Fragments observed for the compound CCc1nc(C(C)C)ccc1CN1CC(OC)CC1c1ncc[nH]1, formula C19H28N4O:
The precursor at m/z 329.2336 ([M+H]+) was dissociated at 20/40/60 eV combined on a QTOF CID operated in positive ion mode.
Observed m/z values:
mass	I	Annotation
107.086	2
119.074	3	C8H9N+
134.097	3	C9H12N+
146.097	39	C10H12N+
147.105	30	C10H13N+
162.129	100	C11H16N+
164.144	3	C11H18N+
168.114	6	C8H14N3O+
261.197	45	C16H25N2O+
329.234	13	C19H29N4O+
